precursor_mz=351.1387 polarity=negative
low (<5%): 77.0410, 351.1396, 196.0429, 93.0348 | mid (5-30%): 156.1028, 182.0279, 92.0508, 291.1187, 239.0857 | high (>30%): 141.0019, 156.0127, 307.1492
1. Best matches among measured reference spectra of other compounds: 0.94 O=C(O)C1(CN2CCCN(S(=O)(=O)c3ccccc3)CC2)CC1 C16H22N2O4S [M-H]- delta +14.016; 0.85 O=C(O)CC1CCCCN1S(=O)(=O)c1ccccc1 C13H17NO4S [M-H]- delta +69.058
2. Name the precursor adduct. [M-H]-
3. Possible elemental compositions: C17H24N2O4S (+0.8 ppm), C19H26Cl2N2 (-3.8 ppm), C14H22F6O3 (-3.8 ppm); 67 CHNOPSFCl formulas within 10 ppm
4. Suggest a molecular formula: C17H24N2O4S
5. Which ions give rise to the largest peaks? 307.1492 C16H23N2O2S-; 291.1187 C15H19N2O2S-; 239.0857 C11H15N2O2S-; 182.0279 C8H8NO2S-; 156.1028 C8H14NO2-; 156.0127 C6H6NO2S-; 141.0019 C6H5O2S-; 92.0508 C6H6N-
6. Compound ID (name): 2-(1-{[4-(benzenesulfonyl)-1,4-diazepan-1-yl]methyl}cyclopropyl)acetic acid
7. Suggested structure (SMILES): c1(S(=O)(=O)N2CCCN(CC3(CC(=O)O)CC3)CC2)ccccc1
8. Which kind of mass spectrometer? Bruker timsTOF Pro 2
9. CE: 40 eV
10. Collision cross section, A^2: 178.9
